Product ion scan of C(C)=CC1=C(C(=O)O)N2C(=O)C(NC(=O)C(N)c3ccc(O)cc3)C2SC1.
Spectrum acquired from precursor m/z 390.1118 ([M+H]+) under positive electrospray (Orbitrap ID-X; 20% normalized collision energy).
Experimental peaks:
tall (above 30% of base peak): 114.000	166.032	184.042
medium (5-30%): 113.034	140.070	186.058	207.076	208.042
